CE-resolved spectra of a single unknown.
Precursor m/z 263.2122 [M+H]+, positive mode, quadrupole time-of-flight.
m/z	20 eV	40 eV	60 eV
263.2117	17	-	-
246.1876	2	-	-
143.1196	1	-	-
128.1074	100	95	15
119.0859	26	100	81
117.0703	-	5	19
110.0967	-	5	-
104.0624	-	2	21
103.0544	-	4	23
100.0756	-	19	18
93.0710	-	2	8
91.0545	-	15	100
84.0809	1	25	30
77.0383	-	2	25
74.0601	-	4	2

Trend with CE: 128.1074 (C7H14NO+) dominant early, 91.0545 (C7H7+) dominant late.
Key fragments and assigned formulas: 128.1074 C7H14NO+; 119.0859 C9H11+; 117.0703 C9H9+; 104.0624 C8H8+; 103.0544 C8H7+; 100.0756 C5H10NO+; 91.0545 C7H7+; 84.0809 C5H10N+. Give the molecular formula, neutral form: C16H26N2O. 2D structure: Cc1ccc(CNC2CCCN(CCO)C2)c(C)c1.
